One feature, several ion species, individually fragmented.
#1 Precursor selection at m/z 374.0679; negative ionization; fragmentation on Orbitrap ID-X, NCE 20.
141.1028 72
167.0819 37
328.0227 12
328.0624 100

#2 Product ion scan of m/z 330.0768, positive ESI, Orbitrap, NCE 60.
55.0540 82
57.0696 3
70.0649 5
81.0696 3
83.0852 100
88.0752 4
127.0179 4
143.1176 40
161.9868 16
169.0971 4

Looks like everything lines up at 329.0697 from 374.0679 as [M+HCOO]-, 329.0695 from 330.0768 as [M+H]+ neutral.
1. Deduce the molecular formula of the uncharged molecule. C14H17Cl2N3O2
2. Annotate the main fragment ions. from the [M+H]+ precursor, 161.9868 C6H6Cl2N+; 143.1176 C7H15N2O+; 83.0852 C6H11+; 70.0649 C4H8N+; 55.0540 C4H7+
3. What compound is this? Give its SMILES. O=C(NNC(=O)C1CCCCC1)Nc1ccc(Cl)c(Cl)c1
